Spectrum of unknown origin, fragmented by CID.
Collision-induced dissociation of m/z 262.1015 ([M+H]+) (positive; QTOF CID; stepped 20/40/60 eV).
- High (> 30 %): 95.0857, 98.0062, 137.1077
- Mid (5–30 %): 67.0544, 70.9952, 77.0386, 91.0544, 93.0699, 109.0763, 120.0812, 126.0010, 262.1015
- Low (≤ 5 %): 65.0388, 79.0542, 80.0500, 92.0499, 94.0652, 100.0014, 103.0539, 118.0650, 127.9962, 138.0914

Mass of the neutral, [M+H]+ basis: 262.1015 - 1.0073 = 261.0942 Da
Within 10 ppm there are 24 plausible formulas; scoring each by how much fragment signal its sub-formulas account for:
C10H16FN3O2S -1.9 ppm, 99%
C13H15N3OS +2.5 ppm, 98%
C11H20NO2PS -3.9 ppm, 62%
C10H13F2N3O3 +6.6 ppm, 73%
C9H15N3O6 -7.1 ppm, 72%
Coverage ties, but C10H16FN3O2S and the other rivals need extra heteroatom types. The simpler C13H15N3OS is right (+2.5 ppm; RDBE 8).
Explaining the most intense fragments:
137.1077 C8H13N2+, loss of C5H3NOS
109.0763 C6H9N2+, loss of C7H7NOS
98.0062 C4H4NS+, loss of C9H12N2O
95.0857 C7H11+, loss of C6H5N3OS
93.0699 C7H9+, loss of C6H7N3OS
79.0542 C6H7+, loss of C7H9N3OS
67.0544 C5H7+, loss of C8H9N3OS
Output: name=3-{bicyclo[4.1.0]heptan-2-yl}-5-[(1,3-thiazol-4-yl)methyl]-1,2,4-oxadiazole; formula=C13H15N3OS; smiles=C12CCCC(c3noc(Cc4cscn4)n3)C1C2
